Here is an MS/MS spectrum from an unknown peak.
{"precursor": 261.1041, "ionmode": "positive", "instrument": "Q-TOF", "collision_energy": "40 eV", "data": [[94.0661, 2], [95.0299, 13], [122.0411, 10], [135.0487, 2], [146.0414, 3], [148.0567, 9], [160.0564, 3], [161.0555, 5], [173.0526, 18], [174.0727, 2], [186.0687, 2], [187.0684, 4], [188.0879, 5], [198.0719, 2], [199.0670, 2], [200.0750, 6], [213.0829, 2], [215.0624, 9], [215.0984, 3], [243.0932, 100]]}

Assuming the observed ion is [M+H]+, M is 261.1041 - 1.0073 = 260.0968 Da.
Accurate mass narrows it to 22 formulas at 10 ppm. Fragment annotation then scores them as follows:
C11H14F2N2O3 -1.6 ppm, 91%
C14H13FN2O2 +2.8 ppm, 98%
C7H10F2N8O +8.7 ppm, 94%
Since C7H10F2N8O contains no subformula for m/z 215.0984, and C14H13FN2O2 yields C13H12FN2+, the latter is preferred.
Most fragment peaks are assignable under C14H13FN2O2, so it is kept (+2.8 ppm, RDBE 9).
Subformula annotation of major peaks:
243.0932 C14H12FN2O+, loss of water (H2O)
215.0624 C12H8FN2O+, loss of C2H6O
200.0750 C12H9FN2+, loss of C2H5O2
173.0526 C10H6FN2+, loss of C4H8O2
95.0299 C6H4F+, loss of C8H10N2O2
Cleaved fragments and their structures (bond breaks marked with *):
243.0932 *C(=O)c1nn(-c2cccc(F)c2)c2c1CCCC2
95.0299 *c1cccc(F)c1
The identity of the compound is O=C(O)c1nn(-c2cccc(F)c2)c2c1CCCC2, formula C14H13FN2O2.
